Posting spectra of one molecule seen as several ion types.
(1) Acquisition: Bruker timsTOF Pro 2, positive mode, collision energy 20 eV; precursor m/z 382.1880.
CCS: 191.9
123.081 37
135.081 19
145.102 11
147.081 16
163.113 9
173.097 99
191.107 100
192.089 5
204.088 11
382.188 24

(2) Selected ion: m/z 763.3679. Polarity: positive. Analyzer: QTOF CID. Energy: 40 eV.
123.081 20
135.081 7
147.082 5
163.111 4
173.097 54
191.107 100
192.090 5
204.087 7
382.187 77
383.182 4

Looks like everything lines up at 381.1807 from 382.1880 as [M+H]+, 381.1803 from 763.3679 as [2M+H]+ neutral.
- Elemental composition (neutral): C20H23N5O3
- Major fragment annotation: from the [M+H]+ precursor, 191.107 C12H15O2+; 173.097 C12H13O+; 147.081 C10H11O+; 135.081 C9H11O+; 123.081 C8H11O+
- Inferred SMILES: Cc1ccc(CNC(=O)c2nc3nc(C)cc(C)n3n2)c(OC2CCOC2)c1
